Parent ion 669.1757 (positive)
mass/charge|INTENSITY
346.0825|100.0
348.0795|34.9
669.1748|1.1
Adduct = [2M+Na]+
Neutral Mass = 323.0924
Formula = C16H18ClNO4
Instrument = Bruker timsTOF Pro 2
Collision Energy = stepped 20/40/60 eV
Ccs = 229.5
